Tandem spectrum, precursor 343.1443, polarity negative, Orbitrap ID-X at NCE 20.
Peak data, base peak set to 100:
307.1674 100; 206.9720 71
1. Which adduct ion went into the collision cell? [M+Cl]-
2. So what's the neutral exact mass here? 308.1749
3. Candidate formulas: C17H20N6 (-0.1 ppm), C14H29O5P (-1.2 ppm), C16H24N2O4 (+4.2 ppm); 13 CHNOPSFCl formulas within 5 ppm
4. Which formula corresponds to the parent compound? C17H20N6
5. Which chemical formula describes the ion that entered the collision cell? C17H20ClN6-
6. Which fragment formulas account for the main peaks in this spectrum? 307.1674 C17H19N6-
7. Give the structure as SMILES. Cc1nccc(N2CCN(Cc3nc4ccccc4[nH]3)CC2)n1
